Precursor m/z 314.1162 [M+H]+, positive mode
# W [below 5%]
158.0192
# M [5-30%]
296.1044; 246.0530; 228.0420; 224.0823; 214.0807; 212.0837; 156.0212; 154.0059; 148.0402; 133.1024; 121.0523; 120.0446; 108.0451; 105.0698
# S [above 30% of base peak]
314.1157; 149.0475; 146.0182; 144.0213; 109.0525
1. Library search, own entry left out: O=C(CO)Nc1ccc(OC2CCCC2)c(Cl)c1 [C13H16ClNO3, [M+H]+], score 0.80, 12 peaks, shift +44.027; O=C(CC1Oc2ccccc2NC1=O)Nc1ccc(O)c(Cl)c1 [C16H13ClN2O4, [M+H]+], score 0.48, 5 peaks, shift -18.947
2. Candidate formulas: C15H20ClNO4 (+2.7 ppm), C19H14F3N (+3.5 ppm), C12H22F2NO2PS (+3.9 ppm), C13H17ClFN5O (-5.2 ppm), C9H18F2N5O3P (-8.3 ppm); 44 CHNOPSFCl formulas within 10 ppm
3. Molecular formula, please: C15H20ClNO4
4. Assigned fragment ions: 149.0475 C8H7NO2+, 144.0213 C6H7ClNO+, 120.0446 C7H6NO+
5. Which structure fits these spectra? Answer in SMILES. O=C(COCCO)Nc1ccc(OC2CCCC2)c(Cl)c1
6. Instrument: Bruker timsTOF Pro 2
7. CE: stepped 20/40/60 eV
8. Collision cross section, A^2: 180.4
